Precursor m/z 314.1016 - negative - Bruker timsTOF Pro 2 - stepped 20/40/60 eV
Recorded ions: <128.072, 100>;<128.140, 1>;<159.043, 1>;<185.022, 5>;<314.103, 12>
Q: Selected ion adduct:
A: [M-H]-
Q: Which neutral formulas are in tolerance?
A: C11H22ClNO7 (+1.3 ppm), C15H16F3NO3 (+2.1 ppm), C10H23ClN3O4P (-8.2 ppm); 50 CHNOPSFCl formulas within 10 ppm
Q: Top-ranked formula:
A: C15H16F3NO3
Q: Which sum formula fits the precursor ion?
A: C15H15F3NO3-
Q: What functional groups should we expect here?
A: carboxylic acid; amide; benzene ring; trifluoromethyl
Q: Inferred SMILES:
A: O=C(Cc1cccc(C(F)(F)F)c1)NC1(C(=O)O)CCCC1
